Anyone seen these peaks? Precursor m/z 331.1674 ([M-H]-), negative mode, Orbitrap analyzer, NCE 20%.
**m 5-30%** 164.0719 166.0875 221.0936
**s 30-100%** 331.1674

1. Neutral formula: C18H24N2O4
2. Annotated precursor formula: C18H23N2O4-
3. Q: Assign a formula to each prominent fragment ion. 221.0936 C11H13N2O3-; 166.0875 C9H12NO2-; 164.0719 C9H10NO2-
4. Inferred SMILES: CCOC(=O)c1cccc(NC(=O)CNC(=O)C2CCCCC2)c1
